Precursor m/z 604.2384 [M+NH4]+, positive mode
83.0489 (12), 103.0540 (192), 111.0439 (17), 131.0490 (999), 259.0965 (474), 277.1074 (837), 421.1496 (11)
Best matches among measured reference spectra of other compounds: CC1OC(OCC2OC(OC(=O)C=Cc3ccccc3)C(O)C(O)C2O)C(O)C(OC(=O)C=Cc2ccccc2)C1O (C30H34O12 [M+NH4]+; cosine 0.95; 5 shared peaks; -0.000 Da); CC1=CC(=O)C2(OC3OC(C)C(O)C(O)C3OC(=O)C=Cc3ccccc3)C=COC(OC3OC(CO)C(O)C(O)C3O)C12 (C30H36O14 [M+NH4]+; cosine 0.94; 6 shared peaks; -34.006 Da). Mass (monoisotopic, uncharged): 586.2050. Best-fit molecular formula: C30H34O12. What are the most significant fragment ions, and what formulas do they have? 277.1074 C15H17O5+, 259.0965 C15H15O4+, 131.0490 C9H7O+. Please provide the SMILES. c1ccc(C=CC(=O)OC2C(OCC3OC(OC(=O)C=Cc4ccccc4)C(O)C(O)C3O)OC(C)C(O)C2O)cc1. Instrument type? Orbitrap ID-X. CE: merged NCE 15/20/60.
